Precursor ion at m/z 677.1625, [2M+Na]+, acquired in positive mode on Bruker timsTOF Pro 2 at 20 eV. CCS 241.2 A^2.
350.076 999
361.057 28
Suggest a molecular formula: C11H16F3N3O3S
PRECURSOR_FORMULA: C22H32F6N6NaO6S2+
